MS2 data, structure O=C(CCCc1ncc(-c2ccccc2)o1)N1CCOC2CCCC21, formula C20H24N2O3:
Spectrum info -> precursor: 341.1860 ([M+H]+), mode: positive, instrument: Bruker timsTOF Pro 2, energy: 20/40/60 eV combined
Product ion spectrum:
[77.039 6] <C6H5+>
[91.055 3] <C7H7+>
[103.055 4]
[105.034 29] <C7H5O+>
[115.054 2]
[128.107 5] <C7H14NO+>
[129.070 8]
[130.068 3]
[131.083 2]
[143.074 3] <C10H9N+>
[158.097 5] <C11H12N+>
[186.092 21] <C12H12NO+>
[214.087 100] <C13H12NO2+>
[341.187 9] <C20H25N2O3+>
